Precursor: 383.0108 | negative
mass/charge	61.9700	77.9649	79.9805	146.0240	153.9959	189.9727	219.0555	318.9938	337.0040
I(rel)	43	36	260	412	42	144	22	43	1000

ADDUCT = [M+HCOO]-
NEUTRAL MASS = 338.0128
FORMULA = C14H11ClN2O4S
FRAGMENTS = 337.0040 C14H10ClN2O4S-; 189.9727 C6H5ClNO2S-; 79.9805 H2NO2S-
CLASS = Isoindolines
GROUPS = lactam; alcohol; sulfonamide; benzene ring; aryl chloride
SMILES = NS(=O)(=O)c1cc(C2(O)NC(=O)c3ccccc32)ccc1Cl
NAME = chlorthalidone
INSTRUMENT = Orbitrap ID-X
COLLISION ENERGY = NCE 15/20/60 merged
